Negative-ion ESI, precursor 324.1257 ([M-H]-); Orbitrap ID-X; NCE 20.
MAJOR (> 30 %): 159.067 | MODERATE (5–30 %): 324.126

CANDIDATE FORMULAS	C17H16FN5O (-2.8 ppm), C11H21ClF5N3 (-4.4 ppm), C14H25F2NOS2 (-4.9 ppm); 21 CHNOPSFCl formulas within 5 ppm
FORMULA	C17H16FN5O
PRECURSOR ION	C17H15FN5O-
SMILES	O=C(NCCc1ccc(F)cc1)c1ccc2nnc(C3CC3)n2n1
NAME	3-cyclopropyl-N-[2-(4-fluorophenyl)ethyl]-[1,2,4]triazolo[4,3-b]pyridazine-6-carboxamide
